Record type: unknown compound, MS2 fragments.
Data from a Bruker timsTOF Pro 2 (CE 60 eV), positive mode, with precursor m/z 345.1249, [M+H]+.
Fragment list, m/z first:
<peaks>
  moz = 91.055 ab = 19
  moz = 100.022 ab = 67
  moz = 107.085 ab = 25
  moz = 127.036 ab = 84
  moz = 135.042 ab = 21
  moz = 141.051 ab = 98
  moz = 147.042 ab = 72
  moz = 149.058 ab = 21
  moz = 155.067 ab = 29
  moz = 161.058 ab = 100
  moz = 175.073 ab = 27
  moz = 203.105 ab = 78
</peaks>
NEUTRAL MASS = 344.1170
FORMULA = C16H19F3N2OS
RDBE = 7
GROUPS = amide; trifluoromethyl
SMILES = Cc1nscc1C(=O)NC12CC3CC(C1)CC(C(F)(F)F)(C3)C2
